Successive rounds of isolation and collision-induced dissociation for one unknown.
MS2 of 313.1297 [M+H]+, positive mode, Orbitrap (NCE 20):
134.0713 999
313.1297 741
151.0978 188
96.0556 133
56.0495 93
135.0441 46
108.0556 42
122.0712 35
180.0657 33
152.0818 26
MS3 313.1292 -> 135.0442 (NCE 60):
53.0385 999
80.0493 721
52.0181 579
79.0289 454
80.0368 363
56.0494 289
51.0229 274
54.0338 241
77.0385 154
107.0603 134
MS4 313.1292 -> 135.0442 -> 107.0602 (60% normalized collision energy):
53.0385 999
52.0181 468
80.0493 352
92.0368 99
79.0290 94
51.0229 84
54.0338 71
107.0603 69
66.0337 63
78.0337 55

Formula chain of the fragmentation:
C16H17N4O3+ -(C8H10N4O)-> C8H7O2+
Q: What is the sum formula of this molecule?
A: C16H16N4O3
Q: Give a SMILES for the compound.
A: c1(CC(=O)N2CC(Nc3ccncn3)C2)ccc2c(c1)OCO2
